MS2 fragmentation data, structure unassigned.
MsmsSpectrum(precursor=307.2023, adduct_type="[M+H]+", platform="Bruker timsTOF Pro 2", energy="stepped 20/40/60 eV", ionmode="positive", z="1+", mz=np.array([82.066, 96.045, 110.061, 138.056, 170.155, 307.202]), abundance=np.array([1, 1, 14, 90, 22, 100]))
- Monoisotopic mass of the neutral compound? 306.1943
- What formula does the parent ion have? C17H27N2O3+
- m/z 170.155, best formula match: C10H20NO+
- State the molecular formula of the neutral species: C17H26N2O3
- Degrees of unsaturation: 6
- Please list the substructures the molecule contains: amide, alcohol, piperidine
- Proposed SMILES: C1CC2(CCC(O)CC2)CCN1C(=O)CCc1cc(C)on1
